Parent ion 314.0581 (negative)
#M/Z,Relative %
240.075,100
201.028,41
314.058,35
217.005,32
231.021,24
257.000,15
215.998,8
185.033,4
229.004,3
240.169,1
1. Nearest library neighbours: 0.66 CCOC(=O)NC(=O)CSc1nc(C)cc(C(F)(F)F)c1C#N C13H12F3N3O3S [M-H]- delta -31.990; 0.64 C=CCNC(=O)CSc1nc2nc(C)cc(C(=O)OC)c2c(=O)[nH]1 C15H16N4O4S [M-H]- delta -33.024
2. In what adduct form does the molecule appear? [M-H]-
3. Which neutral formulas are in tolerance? C13H12F3N3OS (+0.2 ppm), C11H15ClN5O2P (+0.6 ppm), C18H9N3O3 (+3.1 ppm); 65 CHNOPSFCl formulas within 10 ppm
4. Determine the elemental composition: C13H12F3N3OS
5. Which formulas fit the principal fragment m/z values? 257.000 C10H4F3N2OS-, 231.021 C9H6F3N2S-, 217.005 C8H4F3N2S-, 215.998 C8H3F3N2S-, 185.033 C8H4F3N2-
6. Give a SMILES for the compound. FC(F)(F)c1cc(C)nc(SCC(=O)NC2CC2)c1C#N
7. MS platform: Bruker timsTOF Pro 2
8. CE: 20 eV
9. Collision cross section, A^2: 162.9
